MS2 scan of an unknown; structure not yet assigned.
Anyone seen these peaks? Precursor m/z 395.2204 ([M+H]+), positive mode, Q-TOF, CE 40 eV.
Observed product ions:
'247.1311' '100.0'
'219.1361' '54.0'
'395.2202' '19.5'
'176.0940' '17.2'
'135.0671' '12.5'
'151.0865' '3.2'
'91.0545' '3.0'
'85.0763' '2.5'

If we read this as [M+H]+, the neutral should be 395.2204 - 1.0073 = 394.2131 Da.
Formula: C21H26N6O2, +3.5 ppm, RDBE 12 (one of 67 candidates at 10 ppm).
Explained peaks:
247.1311 C11H15N6O+, loss of C10H12O
219.1361 C10H15N6+, loss of C11H12O2
176.0940 C8H10N5+, loss of C13H17NO2
151.0865 C8H11N2O+, loss of C13H16N4O
135.0671 C6H7N4+, loss of C15H20N2O2
91.0545 C7H7+, loss of C14H20N6O2; benzyl/tropylium
Substructure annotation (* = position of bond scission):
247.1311 *C(=O)N1CCN(c2ccc3nnc(C)n3n2)CC1
219.1361 *N1CCN(c2ccc3nnc(C)n3n2)CC1
135.0671 *c1ccc2nnc(C)n2n1
91.0545 *Cc1ccccc1
The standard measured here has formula C21H26N6O2 and structure Cc1nnc2ccc(N3CCN(C(=O)C(C)(O)CCc4ccccc4)CC3)nn12.
